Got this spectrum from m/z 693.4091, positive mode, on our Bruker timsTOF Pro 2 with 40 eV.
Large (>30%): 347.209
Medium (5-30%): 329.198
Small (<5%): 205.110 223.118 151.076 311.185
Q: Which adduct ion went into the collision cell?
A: [2M+H]+
Q: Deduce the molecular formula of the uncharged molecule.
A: C18H26N4O3
Q: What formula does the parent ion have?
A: C36H53N8O6+
Q: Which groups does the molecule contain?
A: amide; alcohol; furan
Q: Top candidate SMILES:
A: CCc1cc(C(=O)NCC2CC(c3nncn3C)CC2O)oc1CC
